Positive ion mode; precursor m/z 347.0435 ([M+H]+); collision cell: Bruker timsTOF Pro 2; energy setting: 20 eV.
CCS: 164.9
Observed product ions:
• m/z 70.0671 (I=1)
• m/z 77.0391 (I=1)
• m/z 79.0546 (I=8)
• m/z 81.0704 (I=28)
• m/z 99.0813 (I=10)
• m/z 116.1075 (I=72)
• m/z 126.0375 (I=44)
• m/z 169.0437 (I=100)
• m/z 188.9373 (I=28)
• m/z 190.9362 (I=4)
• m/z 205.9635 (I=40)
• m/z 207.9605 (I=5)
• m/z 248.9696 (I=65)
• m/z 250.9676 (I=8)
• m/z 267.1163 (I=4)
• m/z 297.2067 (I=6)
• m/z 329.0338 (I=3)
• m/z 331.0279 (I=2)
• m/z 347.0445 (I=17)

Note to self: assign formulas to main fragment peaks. 248.9696 C7H10BrN2OS+, 205.9635 C6H9BrNS+, 188.9373 C6H6BrS+, 169.0437 C7H9N2OS+, 126.0375 C6H8NS+, 116.1075 C6H14NO+, 99.0813 C6H11O+, 81.0704 C6H9+
What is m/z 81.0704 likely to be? C6H9+
Neutral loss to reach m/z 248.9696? C6H10O
Anyone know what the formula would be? C13H19BrN2O2S
Calculate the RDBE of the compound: 5
Substructure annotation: alcohol; urea; thiophene; aryl bromide
Structure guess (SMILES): O=C(NCCc1ccc(Br)s1)NC1(CCO)CCC1
Putative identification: 1-[2-(5-bromothiophen-2-yl)ethyl]-3-[1-(2-hydroxyethyl)cyclobutyl]urea
